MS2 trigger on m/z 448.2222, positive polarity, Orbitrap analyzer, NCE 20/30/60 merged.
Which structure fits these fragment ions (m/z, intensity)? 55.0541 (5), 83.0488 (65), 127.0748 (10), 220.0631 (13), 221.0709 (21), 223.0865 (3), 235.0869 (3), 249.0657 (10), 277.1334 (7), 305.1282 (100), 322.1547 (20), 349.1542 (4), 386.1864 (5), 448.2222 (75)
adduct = [M+H]+
neutral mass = 447.2158
precursor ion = C26H30N3O4+
fragments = 305.1282 C19H17N2O2+; 221.0709 C14H9N2O+; 83.0488 C5H7O+
formula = C26H29N3O4
rdbe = 14
class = Piperidines
groups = amide, benzene ring, piperidine
smiles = CC(C)Cn1c(=O)c(-c2ccc(C(=O)N3CCC4(CC3)OCCO4)cc2)nc2ccccc21
name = 3-(4-{1,4-DIOXA-8-AZASPIRO[4.5]DECANE-8-CARBONYL}PHENYL)-1-(2-METHYLPROPYL)-1,2-DIHYDROQUINOXALIN-2-ONE
